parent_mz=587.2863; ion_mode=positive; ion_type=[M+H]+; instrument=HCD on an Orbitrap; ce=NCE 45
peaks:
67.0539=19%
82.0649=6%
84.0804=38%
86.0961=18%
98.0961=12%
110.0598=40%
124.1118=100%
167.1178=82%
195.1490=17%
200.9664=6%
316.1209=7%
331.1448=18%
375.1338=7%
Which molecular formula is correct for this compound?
C33H38N4O6
Main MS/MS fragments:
167.1178 C9H15N2O+, 124.1118 C8H14N+, 110.0598 C6H8NO+
Is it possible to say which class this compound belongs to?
Camptothecins
Can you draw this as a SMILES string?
CCc1c2c(nc3ccc(OC(=O)N4CCC(N5CCCCC5)CC4)cc13)-c1cc3c(c(=O)n1C2)COC(=O)C3(O)CC
Identified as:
irinotecan
